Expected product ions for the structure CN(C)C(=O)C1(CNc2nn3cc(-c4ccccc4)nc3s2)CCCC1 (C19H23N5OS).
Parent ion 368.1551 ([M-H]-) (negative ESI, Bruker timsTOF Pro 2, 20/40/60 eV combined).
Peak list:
mz 98.071, height 74; mz 122.097, height 38; mz 140.108, height 555; mz 174.025, height 459; mz 175.032, height 254; mz 194.130, height 999; mz 368.155, height 955
Collision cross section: 196.8
